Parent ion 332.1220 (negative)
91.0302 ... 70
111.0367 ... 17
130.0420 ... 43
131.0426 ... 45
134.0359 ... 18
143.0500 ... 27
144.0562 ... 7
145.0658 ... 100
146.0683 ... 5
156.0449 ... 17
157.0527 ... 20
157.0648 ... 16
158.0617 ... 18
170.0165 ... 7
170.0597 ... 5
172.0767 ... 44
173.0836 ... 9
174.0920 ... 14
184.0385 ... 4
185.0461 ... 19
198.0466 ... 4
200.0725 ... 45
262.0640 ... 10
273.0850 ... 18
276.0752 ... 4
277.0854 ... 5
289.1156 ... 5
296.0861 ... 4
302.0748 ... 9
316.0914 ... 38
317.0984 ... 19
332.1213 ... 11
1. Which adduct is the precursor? [M-H]-
2. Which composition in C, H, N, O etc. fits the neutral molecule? C17H17F2N3O2
3. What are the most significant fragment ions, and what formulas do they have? 145.0658 C10H9O-, 131.0426 C5H5F2N2-, 91.0302 C5H3N2-
4. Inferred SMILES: C1c2ccc(O)cc2C2(CC2)CN1C(=O)c1cn(C)nc1C(F)F
5. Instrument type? Bruker timsTOF Pro 2
6. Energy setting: 40 eV
7. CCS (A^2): 180.5
